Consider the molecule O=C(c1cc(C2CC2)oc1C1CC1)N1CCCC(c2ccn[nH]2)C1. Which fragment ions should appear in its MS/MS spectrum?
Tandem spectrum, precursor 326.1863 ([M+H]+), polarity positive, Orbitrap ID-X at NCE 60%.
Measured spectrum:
dominant [>30%] | 69.0333 [C4H5O+] / 79.0541 [C6H7+] / 91.0541 [C7H7+] / 105.0698 [C8H9+] / 147.0804 [C10H11O+]
intermediate [5-30%] | 95.0491 [C6H7O+] / 103.0541 [C8H7+] / 107.0490 [C7H7O+] / 117.0698 [C9H9+] / 119.0854 [C9H11+] / 132.0569 [C9H8O+] / 175.0756 [C11H11O2+]
